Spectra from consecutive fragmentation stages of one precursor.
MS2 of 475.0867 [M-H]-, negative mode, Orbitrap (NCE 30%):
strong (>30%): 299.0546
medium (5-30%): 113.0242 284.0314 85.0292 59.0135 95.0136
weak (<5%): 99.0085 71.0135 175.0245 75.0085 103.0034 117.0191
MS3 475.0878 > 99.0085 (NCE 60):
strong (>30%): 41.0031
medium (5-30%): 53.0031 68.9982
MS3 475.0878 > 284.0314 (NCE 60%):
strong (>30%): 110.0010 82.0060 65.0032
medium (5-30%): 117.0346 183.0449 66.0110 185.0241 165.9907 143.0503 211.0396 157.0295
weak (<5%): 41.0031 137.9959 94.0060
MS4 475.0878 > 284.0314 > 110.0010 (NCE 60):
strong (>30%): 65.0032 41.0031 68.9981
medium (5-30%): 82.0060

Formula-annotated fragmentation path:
C22H19O12- -(C18H16O9)-> C4H3O3-
C22H19O12- -(C7H11O6)-> C15H8O6- -(C10H6O3)-> C5H2O3-
{"formula": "C22H20O12", "class": "Phenylpropanoids and polyketides > Flavonoids > Flavonoid glycosides", "smiles": "O=c1cc(-c2ccccc2O)oc2cc(OC3OC(C(=O)O)C(O)C(O)C3O)c(OC)c(O)c12"}
